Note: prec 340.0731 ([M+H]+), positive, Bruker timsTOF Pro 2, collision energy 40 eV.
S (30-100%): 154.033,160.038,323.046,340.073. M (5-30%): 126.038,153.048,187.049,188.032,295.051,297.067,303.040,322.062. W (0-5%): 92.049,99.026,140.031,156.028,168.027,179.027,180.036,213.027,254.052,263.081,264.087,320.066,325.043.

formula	C15H12F3N3OS
smiles	Cc1sc2nc(Cc3ccc(C(F)(F)F)cn3)[nH]c(=O)c2c1C
